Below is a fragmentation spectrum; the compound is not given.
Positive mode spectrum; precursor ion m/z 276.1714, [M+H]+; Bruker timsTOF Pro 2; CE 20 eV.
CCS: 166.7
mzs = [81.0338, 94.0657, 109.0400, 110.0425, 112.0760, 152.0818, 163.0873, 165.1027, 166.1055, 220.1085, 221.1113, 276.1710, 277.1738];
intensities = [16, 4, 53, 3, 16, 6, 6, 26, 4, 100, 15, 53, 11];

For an [M+H]+ ion, the uncharged species has mass 276.1714 - 1.0073 = 275.1641 Da.
9 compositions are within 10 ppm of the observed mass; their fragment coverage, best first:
C15H21N3O2 +2.7 ppm, 87%
C10H22ClN7 +5.8 ppm, 73%
C8H18FN9O +8.3 ppm, 49%
With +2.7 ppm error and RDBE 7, C15H21N3O2 fits the fragments better than the alternatives.
Product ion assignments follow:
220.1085 C11H14N3O2+, loss of butene (C4H8)
165.1027 C9H13N2O+, loss of C6H9NO
163.0873 C9H11N2O+, loss of C6H11NO
152.0818 C7H10N3O+, loss of C8H12O
112.0760 C6H10NO+, loss of C9H12N2O
109.0400 C5H5N2O+, loss of C10H17NO
94.0657 C6H8N+, loss of C9H14N2O2
81.0338 C5H5O+, loss of C10H17N3O
Fragment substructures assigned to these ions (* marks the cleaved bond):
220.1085 *n1ncc(C(=O)N(C)Cc2ccoc2)c1C
165.1027 *C(=O)c1cnn(C(C)(C)C)c1C
163.0873 *C(=O)c1cnn(C(C)(C)C)c1C
152.0818 *CN(C)C(=O)c1cnn(*)c1C
The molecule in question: 1-tert-butyl-N-[(furan-3-yl)methyl]-N,5-dimethyl-1H-pyrazole-4-carboxamide (C15H21N3O2), SMILES Cc1c(C(=O)N(C)Cc2ccoc2)cnn1C(C)(C)C.
